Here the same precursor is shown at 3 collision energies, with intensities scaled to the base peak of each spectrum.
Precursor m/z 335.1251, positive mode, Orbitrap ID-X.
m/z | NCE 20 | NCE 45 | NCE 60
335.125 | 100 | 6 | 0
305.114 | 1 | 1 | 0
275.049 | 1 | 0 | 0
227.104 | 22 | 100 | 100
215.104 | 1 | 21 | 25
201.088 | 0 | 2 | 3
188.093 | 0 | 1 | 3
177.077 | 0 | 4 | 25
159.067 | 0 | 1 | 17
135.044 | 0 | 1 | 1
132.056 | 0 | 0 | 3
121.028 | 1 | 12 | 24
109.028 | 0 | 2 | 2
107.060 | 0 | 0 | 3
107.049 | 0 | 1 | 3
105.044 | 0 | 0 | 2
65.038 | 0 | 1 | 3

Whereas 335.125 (C17H15N6O2+) is the most intense fragment under gentle conditions, 227.104 (C11H11N6+) prevails under harsh ones.
- Which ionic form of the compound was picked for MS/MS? [M+H]+
- Fragment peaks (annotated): 227.104 C11H11N6+, 215.104 C10H11N6+, 121.028 C7H5O2+
- What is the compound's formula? C17H14N6O2
- Inferred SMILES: Cn1nccc1-c1ccnc2nc(C3COc4ccccc4O3)nn12
